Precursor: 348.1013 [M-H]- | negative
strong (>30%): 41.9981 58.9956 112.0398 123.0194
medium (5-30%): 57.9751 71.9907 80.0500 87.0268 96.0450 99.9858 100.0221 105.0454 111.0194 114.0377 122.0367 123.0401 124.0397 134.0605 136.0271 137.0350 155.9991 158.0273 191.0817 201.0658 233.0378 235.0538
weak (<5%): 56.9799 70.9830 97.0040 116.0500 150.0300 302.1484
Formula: C16H19N3O4S
Fragments: 155.9991 C5H4N2O2S-; 123.0194 C5H3N2O2-; 112.0398 C5H6NO2-; 58.9956 C2H3S-; 41.9981 CNO-
Diagnostic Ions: 41.9981 = cyanate
Class: Amino acids, peptides, and analogues
Smiles: CC1=C(C(=O)O)N2C(=O)C(NC(=O)C(N)C3=CCC=CC3)C2SC1
Name: cephradine
Instrument: Orbitrap ID-X
Collision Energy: NCE 60
